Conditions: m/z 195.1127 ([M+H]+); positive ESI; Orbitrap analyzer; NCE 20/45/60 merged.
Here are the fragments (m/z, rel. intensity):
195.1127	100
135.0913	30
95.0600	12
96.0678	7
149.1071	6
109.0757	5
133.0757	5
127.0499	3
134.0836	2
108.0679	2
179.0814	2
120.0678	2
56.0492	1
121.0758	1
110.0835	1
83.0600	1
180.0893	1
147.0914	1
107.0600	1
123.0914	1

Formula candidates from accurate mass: C10H14N2O2 (-0.5 ppm), C5H15ClN6 (+3.9 ppm)
From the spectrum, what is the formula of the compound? C10H14N2O2
Observed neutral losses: CH2O2 (formic acid (or H2O + CO)) to 149.1071
Degrees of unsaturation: 5
Compound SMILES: Cc1cn2c(n1)C(C)CC(C(=O)O)C2
